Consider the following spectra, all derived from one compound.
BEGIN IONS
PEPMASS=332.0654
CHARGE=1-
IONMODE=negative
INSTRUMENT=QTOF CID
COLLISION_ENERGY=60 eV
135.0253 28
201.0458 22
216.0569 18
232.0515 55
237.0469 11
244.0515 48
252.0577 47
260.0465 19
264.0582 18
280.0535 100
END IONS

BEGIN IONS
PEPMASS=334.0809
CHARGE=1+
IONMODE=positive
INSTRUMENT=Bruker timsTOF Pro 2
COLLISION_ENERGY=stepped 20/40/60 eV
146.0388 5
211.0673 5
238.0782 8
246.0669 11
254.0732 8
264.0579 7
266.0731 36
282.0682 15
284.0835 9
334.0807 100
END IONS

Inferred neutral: 333.0727 from 332.0654 as [M-H]-, 333.0736 from 334.0809 as [M+H]+
Q: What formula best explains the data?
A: C16H10F3N3O2
Q: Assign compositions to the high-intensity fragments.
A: from the [M-H]- precursor, 280.0535 C15H7FN3O2-, 252.0577 C14H7FN3O-, 244.0515 C15H6N3O-, 232.0515 C14H6N3O-, 135.0253 C8H4FO-
Q: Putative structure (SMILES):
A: O=c1[nH]c(C=Cc2ccc(OC(F)F)c(F)c2)nc2cnccc12
